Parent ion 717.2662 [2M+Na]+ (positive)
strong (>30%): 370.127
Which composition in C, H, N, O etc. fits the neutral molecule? C19H17N5O2
Instrument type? Bruker timsTOF Pro 2
CE: 40 eV
Collision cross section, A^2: 249.3
